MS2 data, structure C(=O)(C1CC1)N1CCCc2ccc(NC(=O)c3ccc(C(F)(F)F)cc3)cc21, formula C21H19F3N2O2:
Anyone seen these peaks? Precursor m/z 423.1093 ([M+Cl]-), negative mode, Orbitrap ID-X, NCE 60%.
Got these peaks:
m/z 145.0263|1000, 171.0557|43, 173.0711|245, 189.0160|55, 241.0972|122, 319.1058|62, 387.1318|222.
